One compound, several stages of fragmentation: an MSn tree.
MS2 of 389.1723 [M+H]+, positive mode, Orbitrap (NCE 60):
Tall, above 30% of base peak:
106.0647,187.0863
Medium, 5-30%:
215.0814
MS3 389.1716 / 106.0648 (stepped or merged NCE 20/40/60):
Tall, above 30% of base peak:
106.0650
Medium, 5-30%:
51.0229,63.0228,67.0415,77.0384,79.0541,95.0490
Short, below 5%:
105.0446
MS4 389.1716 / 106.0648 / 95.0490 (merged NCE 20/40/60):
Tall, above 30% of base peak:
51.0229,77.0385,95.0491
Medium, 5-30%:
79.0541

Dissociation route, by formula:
C21H21N6O2+, minus C14H13N5O2 gives C7H8N+
FORMULA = C21H20N6O2
SMILES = O=C(CCCc1nc(=O)c2ccccc2[nH]1)Nc1ccc(Cn2cncn2)cc1
